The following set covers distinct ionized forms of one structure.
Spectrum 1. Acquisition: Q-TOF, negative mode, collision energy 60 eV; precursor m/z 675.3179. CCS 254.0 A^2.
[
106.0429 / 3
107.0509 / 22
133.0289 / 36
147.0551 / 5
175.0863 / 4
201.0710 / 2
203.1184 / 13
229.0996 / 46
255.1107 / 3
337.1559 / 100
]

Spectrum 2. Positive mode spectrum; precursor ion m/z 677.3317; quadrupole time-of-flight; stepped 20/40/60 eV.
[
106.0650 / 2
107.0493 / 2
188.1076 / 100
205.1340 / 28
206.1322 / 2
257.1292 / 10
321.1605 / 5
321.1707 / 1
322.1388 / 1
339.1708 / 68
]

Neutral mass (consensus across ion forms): 338.1626 from 675.3179 as [2M-H]-, 338.1622 from 677.3317 as [2M+H]+
Question: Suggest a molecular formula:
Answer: C20H22N2O3
Question: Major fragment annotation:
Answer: from the [2M+H]+ precursor, 339.1708 C20H23N2O3+; 321.1605 C20H21N2O2+; 257.1292 C15H17N2O2+; 205.1340 C12H17N2O+; 188.1076 C12H14NO+
Question: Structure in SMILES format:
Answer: O=C(Cc1ccccc1O)NCc1cccc(NC(=O)C2CCC2)c1
